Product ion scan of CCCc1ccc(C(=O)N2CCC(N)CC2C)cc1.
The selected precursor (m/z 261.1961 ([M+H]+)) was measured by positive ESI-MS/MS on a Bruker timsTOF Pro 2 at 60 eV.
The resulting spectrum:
91.054	999 = C7H7+
77.039	90 = C6H5+
147.082	70 = C10H11O+
117.070	64 = C9H9+
115.055	54 = C9H7+
103.054	47 = C8H7+
90.047	45 = C7H6+
65.039	43 = C5H5+
119.086	42 = C9H11+
104.062	32 = C8H8+
79.054	29 = C6H7+
89.038	22 = C7H5+
CCS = 165.9
